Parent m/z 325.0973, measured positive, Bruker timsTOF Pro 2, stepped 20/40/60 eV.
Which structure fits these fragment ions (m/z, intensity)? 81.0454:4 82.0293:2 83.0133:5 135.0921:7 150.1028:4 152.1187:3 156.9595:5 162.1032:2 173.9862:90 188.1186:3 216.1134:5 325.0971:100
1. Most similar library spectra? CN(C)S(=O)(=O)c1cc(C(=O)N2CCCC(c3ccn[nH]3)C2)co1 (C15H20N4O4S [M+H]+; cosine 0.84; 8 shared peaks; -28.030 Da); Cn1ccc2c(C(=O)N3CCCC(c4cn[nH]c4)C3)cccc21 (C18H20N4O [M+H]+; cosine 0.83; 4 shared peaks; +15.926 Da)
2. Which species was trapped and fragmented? [M+H]+
3. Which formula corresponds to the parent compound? C13H16N4O4S
4. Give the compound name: 4-[3-(1H-pyrazol-5-yl)piperidine-1-carbonyl]furan-2-sulfonamide
5. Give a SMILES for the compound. NS(=O)(=O)c1cc(C(=O)N2CCCC(c3ccn[nH]3)C2)co1
